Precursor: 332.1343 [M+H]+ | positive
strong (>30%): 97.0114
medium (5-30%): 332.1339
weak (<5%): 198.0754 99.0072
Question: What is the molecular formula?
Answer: C16H18FN5S
Question: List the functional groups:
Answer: tertiary amine; nitrile; pyrrolidine; thiophene
Question: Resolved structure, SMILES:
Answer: CN(CC1CC(F)CN1Cc1cccs1)c1cnc(C#N)cn1
Question: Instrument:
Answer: Bruker timsTOF Pro 2
Question: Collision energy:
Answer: 20/40/60 eV combined
Question: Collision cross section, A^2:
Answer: 173.6
